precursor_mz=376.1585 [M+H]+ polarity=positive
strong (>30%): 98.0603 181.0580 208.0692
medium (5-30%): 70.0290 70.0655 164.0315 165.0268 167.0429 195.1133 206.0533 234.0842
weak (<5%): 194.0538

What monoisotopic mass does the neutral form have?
375.1507
Which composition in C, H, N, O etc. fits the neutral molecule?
C18H19F2N5O2
Peaks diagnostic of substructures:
70.0655 = pyrrolinium (proline/pyrrolidine immonium)
Which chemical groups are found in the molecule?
amide; benzene ring; piperazine; pyrrolidine; pyrimidine; aryl fluoride
Proposed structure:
O=C(C(=O)N1CCN(c2ncnc3c(F)c(F)ccc23)CC1)N1CCCC1
Instrument:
Bruker timsTOF Pro 2
Collision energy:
60 eV
Collision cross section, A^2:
179.8
